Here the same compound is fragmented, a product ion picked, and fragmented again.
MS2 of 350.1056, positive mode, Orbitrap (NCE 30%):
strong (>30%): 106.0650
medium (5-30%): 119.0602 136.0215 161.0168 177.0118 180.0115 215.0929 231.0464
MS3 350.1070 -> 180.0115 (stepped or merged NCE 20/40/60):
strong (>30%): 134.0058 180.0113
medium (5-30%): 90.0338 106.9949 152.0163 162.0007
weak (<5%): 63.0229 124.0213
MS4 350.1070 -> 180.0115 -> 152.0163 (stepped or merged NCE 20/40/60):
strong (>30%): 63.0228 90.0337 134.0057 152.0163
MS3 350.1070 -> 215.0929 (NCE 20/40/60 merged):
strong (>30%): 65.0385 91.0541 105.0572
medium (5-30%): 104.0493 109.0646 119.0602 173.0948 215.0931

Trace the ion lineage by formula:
C18H16N5OS+ -(C7H5NS)-> C11H11N4O+
Question: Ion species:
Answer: [M+H]+
Question: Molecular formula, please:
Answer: C18H15N5OS
Question: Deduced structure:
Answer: CC(=O)c1nnc(-c2nc3ccccc3s2)n1Nc1ccc(C)cc1
